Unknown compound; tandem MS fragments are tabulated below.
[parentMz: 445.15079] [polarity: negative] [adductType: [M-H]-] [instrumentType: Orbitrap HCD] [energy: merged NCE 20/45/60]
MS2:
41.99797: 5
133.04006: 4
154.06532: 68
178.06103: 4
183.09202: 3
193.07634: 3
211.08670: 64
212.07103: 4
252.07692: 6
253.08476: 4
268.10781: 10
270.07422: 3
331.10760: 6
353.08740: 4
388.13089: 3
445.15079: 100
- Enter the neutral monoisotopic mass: 446.1590
- Predicted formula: C24H22N4O5
- Which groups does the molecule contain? amide, benzene ring, pyrimidine
- Top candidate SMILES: c12c(cc(C(=O)Nc3ccc4c(c3)OCCO4)n1Cc1ccccc1)c(=O)n(C)c(=O)n2C
